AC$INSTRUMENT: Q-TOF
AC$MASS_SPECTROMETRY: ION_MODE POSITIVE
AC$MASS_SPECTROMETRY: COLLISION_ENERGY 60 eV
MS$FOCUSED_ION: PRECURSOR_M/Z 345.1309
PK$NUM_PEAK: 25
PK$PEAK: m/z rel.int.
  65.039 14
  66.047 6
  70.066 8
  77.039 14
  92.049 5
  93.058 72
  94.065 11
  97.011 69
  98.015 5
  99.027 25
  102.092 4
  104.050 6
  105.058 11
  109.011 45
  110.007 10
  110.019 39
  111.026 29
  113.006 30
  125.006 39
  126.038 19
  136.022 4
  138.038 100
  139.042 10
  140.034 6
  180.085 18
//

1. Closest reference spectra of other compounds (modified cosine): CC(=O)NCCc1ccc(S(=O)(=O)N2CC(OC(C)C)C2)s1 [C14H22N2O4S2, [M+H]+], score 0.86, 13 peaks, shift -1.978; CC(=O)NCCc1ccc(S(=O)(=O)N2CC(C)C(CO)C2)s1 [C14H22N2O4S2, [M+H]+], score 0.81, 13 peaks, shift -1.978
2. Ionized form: [M+H]+
3. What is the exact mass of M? 344.1228
4. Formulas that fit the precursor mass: C17H19F3O4 (+0.2 ppm), C15H24N2O3S2 (+2.3 ppm), C14H23ClF2O5 (+9.9 ppm); 78 CHNOPSFCl formulas within 10 ppm
5. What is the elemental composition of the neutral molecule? C15H24N2O3S2
6. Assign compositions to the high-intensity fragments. 138.038 C7H8NS+; 126.038 C6H8NS+; 111.026 C6H7S+; 110.019 C6H6S+; 109.011 C6H5S+; 99.027 C5H7S+; 97.011 C5H5S+; 93.058 C6H7N+
7. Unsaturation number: 5
8. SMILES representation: CC1CN(S(=O)(=O)c2ccc(CCNC(=O)C(C)(C)C)s2)C1
